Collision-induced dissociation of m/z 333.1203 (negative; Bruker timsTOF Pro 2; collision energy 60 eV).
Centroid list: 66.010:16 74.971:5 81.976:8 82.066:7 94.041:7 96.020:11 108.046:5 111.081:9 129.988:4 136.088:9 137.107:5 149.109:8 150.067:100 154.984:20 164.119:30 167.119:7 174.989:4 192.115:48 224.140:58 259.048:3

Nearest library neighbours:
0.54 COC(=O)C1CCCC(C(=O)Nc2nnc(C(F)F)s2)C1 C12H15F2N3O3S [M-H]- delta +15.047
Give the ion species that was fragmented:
[M-H]-
Molecule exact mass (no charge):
334.1275
Chemical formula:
C13H20F2N4O2S
Assign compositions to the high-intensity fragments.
154.984 C4FN4S-; 111.081 C7H11O-; 82.066 C5H8N-
Please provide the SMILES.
CCCC1(COC)CCCN1C(=O)Nc1nnc(C(F)F)s1
